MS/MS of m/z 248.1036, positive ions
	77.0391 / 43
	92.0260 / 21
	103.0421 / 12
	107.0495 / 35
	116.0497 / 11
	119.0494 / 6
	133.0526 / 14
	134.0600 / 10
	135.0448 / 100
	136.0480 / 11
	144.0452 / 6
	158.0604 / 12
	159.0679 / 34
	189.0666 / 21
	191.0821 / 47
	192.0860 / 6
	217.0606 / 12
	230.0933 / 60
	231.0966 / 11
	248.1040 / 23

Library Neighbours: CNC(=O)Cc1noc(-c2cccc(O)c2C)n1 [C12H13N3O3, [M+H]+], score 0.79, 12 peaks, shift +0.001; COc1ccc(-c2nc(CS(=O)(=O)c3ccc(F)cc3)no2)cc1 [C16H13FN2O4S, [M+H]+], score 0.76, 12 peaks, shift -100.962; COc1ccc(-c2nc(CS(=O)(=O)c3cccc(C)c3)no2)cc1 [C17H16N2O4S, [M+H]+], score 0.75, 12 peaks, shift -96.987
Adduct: [M+H]+
Formula: C12H13N3O3
Fragments: 230.0933 C12H12N3O2+, 191.0821 C10H11N2O2+, 77.0391 C6H5+
Diagnostic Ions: 77.0391 = phenyl
Groups: amide, methoxy, benzene ring
Smiles: CNC(=O)Cc1noc(-c2cccc(OC)c2)n1
Instrument: Bruker timsTOF Pro 2
Collision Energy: 20/40/60 eV combined
Ccs: 153.7
